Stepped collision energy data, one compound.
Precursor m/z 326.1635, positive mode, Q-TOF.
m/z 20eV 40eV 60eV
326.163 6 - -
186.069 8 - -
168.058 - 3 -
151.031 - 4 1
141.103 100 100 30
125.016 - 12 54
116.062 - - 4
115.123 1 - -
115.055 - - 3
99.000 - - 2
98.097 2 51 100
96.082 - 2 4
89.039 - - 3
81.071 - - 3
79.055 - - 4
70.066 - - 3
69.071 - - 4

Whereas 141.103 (C7H13N2O+) is the most intense fragment under gentle conditions, 98.097 (C6H12N+) prevails under harsh ones.
{"adduct": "[M+H]+", "formula": "C16H24ClN3O2", "smiles": "O=C(NCC(O)Cc1cccc(Cl)c1)NCC1CCNCC1", "name": "1-[3-(3-chlorophenyl)-2-hydroxypropyl]-3-[(piperidin-4-yl)methyl]urea"}
